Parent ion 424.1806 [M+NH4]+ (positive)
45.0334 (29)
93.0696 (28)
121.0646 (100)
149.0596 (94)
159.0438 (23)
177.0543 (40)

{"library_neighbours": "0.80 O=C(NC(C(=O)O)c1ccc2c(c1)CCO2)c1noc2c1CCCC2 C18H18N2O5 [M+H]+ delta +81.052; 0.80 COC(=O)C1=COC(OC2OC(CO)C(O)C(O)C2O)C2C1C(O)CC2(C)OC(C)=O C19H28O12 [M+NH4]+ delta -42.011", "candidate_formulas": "C22H22N4O2S (+1.1 ppm), C17H26O11 (-1.8 ppm), C21H24ClFN2O3 (+2.0 ppm); 80 CHNOPSFCl formulas within 5 ppm", "formula": "C17H26O11", "fragments": "177.0543 C10H9O3+; 149.0596 C9H9O2+; 121.0646 C8H9O+; 93.0696 C7H9+; 45.0334 C2H5O+", "class": "Lipids and lipid-like molecules > Prenol lipids > Terpene glycosides", "np_class": "Terpenoids; Monoterpenoids; Iridoids monoterpenoids", "smiles": "COC(=O)C1=COC(OC2OC(CO)C(O)C(O)C2O)C2C1C(O)CC2(C)O", "name": "Shanzhiside methyl ester", "reported_from": "Barleria lupulina, Lamium amplexicaule, Phlomoides rotata and 35 more", "instrument": "Orbitrap ID-X", "collision_energy": "NCE 60"}
